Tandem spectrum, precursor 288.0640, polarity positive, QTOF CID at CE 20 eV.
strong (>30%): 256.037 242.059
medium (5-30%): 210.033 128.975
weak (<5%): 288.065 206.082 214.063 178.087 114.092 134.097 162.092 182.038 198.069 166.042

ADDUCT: [M+H]+
CANDIDATE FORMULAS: C12H14ClNO5 (+2.3 ppm), C14H5N7O (+4.1 ppm), C8H12F3N3O3S (+5.5 ppm), C13H9N3O5 (+8.7 ppm); 45 CHNOPSFCl formulas within 10 ppm
FORMULA: C12H14ClNO5
SMILES: C1CCN(C(=O)c2ccc(Cl)o2)C1(COC)C(=O)O
